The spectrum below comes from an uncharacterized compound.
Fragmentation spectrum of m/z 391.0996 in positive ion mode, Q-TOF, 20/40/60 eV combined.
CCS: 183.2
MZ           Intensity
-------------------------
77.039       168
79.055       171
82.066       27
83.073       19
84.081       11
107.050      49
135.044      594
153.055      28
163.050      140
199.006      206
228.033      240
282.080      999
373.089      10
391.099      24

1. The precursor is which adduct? [M+H]+
2. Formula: C15H22N2O6S2
3. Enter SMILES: Cc1cc(S(=O)(=O)N2CCCC(S(=O)(=O)N(C)C)C2)ccc1C(=O)O
